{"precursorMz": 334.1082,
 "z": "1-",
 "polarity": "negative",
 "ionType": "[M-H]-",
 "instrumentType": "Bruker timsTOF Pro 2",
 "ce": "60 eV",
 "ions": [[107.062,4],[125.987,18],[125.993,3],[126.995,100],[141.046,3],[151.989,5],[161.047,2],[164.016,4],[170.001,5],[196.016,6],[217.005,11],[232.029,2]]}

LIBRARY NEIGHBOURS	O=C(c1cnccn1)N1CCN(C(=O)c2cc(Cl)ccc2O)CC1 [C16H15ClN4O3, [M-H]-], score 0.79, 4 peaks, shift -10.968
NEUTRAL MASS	335.1149
CANDIDATE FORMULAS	C15H18ClN5O2 (+1.7 ppm), C15H17F4NO3 (+3.0 ppm), C11H24F2NO4PS (+6.9 ppm); 68 CHNOPSFCl formulas within 10 ppm
FORMULA	C15H18ClN5O2
FRAGMENTS	217.005 C12H6ClO2-; 170.001 C7H5ClNO2-; 151.989 C7H3ClNO-; 126.995 C6H4ClO-
NAME	1-(4-chloro-2-ethoxybenzoyl)-3-(2H-1,2,3,4-tetrazol-5-yl)piperidine
SMILES	CCOc1cc(Cl)ccc1C(=O)N1CCCC(c2nn[nH]n2)C1
